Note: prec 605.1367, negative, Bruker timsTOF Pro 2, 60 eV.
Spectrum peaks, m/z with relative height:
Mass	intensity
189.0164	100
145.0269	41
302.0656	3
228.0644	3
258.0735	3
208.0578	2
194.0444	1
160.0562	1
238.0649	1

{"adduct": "[2M-H]-", "formula": "C13H12F3NO4", "fragments": "228.0644 C11H9F3NO-; 145.0269 C7H4F3-", "smiles": "O=C(O)C1COCCN1C(=O)c1cccc(C(F)(F)F)c1"}
